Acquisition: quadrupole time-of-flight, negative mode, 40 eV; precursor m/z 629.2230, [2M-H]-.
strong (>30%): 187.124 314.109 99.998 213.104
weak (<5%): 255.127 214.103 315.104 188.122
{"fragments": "314.109 C15H16N5OS-, 187.124 C12H15N2-, 99.998 C2H2N3S-", "formula": "C15H17N5OS", "smiles": "CCc1cccc2c(CCNC(=O)Nc3nncs3)c[nH]c12"}
